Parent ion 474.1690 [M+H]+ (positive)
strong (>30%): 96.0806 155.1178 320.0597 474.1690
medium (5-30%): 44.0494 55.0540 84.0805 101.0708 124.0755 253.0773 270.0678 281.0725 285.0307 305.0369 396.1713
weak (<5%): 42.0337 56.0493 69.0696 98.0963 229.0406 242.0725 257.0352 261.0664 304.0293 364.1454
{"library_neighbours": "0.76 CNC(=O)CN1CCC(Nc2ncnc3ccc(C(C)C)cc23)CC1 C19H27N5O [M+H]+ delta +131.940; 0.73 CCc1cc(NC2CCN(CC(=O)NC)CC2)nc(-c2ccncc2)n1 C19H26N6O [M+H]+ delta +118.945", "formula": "C23H25ClFN5O3", "precursor_ion": "C23H26ClFN5O3+", "groups": "amide; methoxy; tertiary amine; aniline nitrogen; benzene ring; piperidine; pyrimidine", "smiles": "CNC(=O)CN1CCC(Oc2cc3c(Nc4cccc(Cl)c4F)ncnc3cc2OC)CC1", "name": "Sapitinib", "instrument": "Orbitrap ID-X", "collision_energy": "stepped or merged NCE 20/30/60"}
